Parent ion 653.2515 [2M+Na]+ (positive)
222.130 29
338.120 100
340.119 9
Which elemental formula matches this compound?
C15H22FNO3S
Which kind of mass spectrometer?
Bruker timsTOF Pro 2
Which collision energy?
20/40/60 eV combined
Collision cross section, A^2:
236.0
